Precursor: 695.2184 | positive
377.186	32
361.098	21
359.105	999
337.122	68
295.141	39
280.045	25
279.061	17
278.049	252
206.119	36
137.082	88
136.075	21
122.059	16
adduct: [2M+Na]+
formula: C16H20N2O4S
rdbe: 8
smiles: CCCNC(=O)C(C)S(=O)(=O)Cc1cc(-c2ccccc2)on1
instrument: Bruker timsTOF Pro 2
collision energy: 60 eV
ccs: 265.0
